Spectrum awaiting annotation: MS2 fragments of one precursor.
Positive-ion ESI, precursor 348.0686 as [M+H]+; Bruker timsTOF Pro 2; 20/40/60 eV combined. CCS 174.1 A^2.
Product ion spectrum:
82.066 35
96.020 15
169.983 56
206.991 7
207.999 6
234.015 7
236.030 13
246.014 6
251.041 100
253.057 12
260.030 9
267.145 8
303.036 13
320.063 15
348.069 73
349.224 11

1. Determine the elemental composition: C15H14ClN5OS
2. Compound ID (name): 5-chloro-2-[1-(1H-1,2,3-triazole-4-carbonyl)piperidin-4-yl]-1,3-benzothiazole
3. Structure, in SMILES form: O=C(c1c[nH]nn1)N1CCC(c2nc3cc(Cl)ccc3s2)CC1
